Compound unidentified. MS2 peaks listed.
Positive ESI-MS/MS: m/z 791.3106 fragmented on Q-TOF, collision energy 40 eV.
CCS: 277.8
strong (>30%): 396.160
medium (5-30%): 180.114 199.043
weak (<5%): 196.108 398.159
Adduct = [2M+H]+
Formula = C18H25N3O5S
Name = 5-methyl-5-[1-(4-propoxybenzenesulfonyl)piperidin-4-yl]imidazolidine-2,4-dione
Smiles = CCCOc1ccc(S(=O)(=O)N2CCC(C3(C)NC(=O)NC3=O)CC2)cc1
